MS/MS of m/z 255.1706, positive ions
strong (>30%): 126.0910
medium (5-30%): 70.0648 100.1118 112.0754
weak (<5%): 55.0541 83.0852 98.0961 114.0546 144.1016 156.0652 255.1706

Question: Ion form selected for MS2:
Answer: [M+H]+
Question: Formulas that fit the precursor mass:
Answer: C13H22N2O3 (+1.1 ppm), C11H24F2N2S (+2.0 ppm), C10H23FN2O4 (-3.4 ppm), C8H23ClN6O (+4.5 ppm)
Question: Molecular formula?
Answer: C13H22N2O3
Question: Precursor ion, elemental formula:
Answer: C13H23N2O3+
Question: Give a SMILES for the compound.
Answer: CC1CCCCN1C(=O)N(CCC(=O)O)C1CC1
Question: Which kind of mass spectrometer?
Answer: Orbitrap ID-X
Question: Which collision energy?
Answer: NCE 20
